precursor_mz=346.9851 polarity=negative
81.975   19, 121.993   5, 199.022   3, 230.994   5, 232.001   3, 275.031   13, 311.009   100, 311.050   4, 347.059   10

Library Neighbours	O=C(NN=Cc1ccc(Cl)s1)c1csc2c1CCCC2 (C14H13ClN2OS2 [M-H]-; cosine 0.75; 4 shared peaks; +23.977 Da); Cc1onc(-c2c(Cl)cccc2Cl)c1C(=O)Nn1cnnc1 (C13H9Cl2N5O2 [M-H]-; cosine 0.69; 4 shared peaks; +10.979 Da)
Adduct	[M+Cl]-
Candidate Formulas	C13H13ClN2OS2 (-0.3 ppm), C13H4F4N2O3 (-0.3 ppm), C11H15ClFO3PS (+1.6 ppm), C10H14ClO7P (-2.8 ppm), C7H5F4N6O2P (+3.0 ppm); 48 CHNOPSFCl formulas within 5 ppm
Formula	C13H13ClN2OS2
Rdbe	8
Smiles	CCc1c(C(=O)NN=Cc2ccc(Cl)s2)csc1C
Name	N'-[(5-chloro-2-thienyl)methylene]-4-ethyl-5-methyl-3-thiophenecarbohydrazide
Instrument	Orbitrap ID-X
Collision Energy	NCE 15/20/60 merged
